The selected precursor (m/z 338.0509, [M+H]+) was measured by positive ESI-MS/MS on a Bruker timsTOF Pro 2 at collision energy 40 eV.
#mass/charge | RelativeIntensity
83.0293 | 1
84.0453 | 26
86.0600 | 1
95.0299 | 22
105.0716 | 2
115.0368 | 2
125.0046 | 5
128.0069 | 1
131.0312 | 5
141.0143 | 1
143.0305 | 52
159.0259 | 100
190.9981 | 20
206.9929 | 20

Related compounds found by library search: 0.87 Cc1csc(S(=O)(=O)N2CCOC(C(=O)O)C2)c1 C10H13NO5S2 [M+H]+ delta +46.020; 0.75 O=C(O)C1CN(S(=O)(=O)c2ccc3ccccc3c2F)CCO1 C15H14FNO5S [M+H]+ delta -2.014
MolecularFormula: C12H13F2NO6S
Identify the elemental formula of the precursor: C12H14F2NO6S+
Suggested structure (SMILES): O1CCN(S(=O)(=O)c2cc(F)c(OC)cc2F)CC1C(=O)O
